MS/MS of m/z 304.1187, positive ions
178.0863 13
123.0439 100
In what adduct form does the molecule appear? [M+H]+. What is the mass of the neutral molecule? 303.1107. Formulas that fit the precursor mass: C11H20F3NO3S (-0.6 ppm), C13H18FNO6 (-1.3 ppm), C16H17NO5 (+2.5 ppm), C14H19F2NO2S (+3.2 ppm), C8H21N3O7S (+4.6 ppm); 17 CHNOPSFCl formulas within 5 ppm. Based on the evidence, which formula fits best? C16H17NO5. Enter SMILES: Cc1cc(C(=O)N2CC(Oc3cc(C)oc(=O)c3)C2)c(C)o1. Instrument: Orbitrap ID-X. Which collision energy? NCE 20%.
